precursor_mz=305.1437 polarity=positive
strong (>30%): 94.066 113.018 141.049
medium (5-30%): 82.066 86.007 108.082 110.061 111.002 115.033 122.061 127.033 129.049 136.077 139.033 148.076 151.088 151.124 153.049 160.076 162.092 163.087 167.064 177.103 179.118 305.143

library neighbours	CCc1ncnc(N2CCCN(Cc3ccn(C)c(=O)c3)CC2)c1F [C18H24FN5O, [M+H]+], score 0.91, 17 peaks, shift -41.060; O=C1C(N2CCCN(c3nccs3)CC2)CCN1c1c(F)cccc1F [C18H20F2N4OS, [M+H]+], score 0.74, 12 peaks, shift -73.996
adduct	[M+H]+
formula	C15H20N4OS
precursor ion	C15H21N4OS+
fragments	179.118 C10H15N2O+, 141.049 C6H9N2S+, 127.033 C5H7N2S+, 113.018 C4H5N2S+, 94.066 C6H8N+
groups	tertiary amine, pyridine, thiazole
smiles	Cn1ccc(CN2CCCN(c3nccs3)CC2)cc1=O
instrument	Bruker timsTOF Pro 2
collision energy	40 eV
ccs	163.2
